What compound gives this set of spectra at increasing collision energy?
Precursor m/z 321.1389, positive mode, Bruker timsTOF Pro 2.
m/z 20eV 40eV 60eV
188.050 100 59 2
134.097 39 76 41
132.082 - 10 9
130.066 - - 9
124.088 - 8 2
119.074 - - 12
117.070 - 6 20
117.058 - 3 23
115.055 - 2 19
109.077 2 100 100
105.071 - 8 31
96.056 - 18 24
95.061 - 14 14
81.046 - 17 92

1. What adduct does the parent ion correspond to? [M+H]+
2. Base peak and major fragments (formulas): 134.097 C9H12N+, 119.074 C8H9N+, 117.070 C9H9+, 117.058 C8H7N+, 115.055 C9H7+, 109.077 C6H9N2+, 105.071 C8H9+, 95.061 C5H7N2+
3. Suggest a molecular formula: C15H20N4O2S
4. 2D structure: O=S(=O)(NCCCn1cccn1)N1CCc2ccccc2C1
